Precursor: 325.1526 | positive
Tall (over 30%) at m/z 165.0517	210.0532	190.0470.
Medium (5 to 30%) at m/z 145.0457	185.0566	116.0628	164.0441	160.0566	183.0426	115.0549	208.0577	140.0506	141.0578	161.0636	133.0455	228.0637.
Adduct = [M+H]+
Formula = C17H19F3N2O
Precursor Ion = C17H20F3N2O+
Smiles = NC1CC(C(=O)N2CCc3cc(C(F)(F)F)ccc3C2)C2CC12
Instrument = Bruker timsTOF Pro 2
Collision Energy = 60 eV
Ccs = 179.4
